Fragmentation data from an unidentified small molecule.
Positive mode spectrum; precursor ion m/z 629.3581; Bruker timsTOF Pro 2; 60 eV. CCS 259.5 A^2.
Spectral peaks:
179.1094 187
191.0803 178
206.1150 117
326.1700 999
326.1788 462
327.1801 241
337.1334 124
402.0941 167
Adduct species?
[2M+Na]+
Precursor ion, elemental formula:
C36H50N2NaO6+
Note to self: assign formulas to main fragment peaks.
326.1700 C18H25NNaO3+
What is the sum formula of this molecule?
C18H25NO3
Calculate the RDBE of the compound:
7
Which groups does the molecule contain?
amide, benzene ring
Report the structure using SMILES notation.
O=C(Nc1ccc(OCC2CCOCC2)cc1)C1CCCC1
Name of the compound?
N-{4-[(oxan-4-yl)methoxy]phenyl}cyclopentanecarboxamide
